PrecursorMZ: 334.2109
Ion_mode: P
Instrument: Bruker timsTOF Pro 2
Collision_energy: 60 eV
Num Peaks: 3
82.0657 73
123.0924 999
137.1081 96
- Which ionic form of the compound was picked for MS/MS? [M+H]+
- Parent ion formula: C16H27F3N3O+
- What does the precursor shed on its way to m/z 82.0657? C11H19F3N2O
- State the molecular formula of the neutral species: C16H26F3N3O
- Please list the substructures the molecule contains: amide; pyrazole; trifluoromethyl
- Assigned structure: C(=O)(CCc1c(C)nn(C)c1C)N(CC(C)(C)C)CC(F)(F)F
- What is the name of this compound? N-(2,2-dimethylpropyl)-N-(2,2,2-trifluoroethyl)-3-(1,3,5-trimethyl-1H-pyrazol-4-yl)propanamide
